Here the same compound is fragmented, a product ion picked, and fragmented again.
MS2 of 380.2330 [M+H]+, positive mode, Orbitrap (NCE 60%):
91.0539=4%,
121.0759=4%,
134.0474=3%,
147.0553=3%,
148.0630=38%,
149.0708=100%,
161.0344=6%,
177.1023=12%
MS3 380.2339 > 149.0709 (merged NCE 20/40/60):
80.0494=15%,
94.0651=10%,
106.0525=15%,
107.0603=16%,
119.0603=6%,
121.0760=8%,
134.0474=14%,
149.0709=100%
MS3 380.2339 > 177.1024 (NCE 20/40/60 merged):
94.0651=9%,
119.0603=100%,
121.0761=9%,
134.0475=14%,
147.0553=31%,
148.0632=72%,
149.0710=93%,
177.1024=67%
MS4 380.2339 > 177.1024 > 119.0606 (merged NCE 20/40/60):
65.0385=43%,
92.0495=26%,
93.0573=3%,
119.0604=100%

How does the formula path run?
C23H30N3O2+ -(C15H21NO)-> C8H9N2O+
C23H30N3O2+ -(C13H17NO)-> C10H13N2O+ -(C3H6O)-> C7H7N2+
formula: C23H29N3O2
smiles: CCN(C)c1ccccc1NC(=O)N1CC2(CCOCC2)C1c1ccccc1
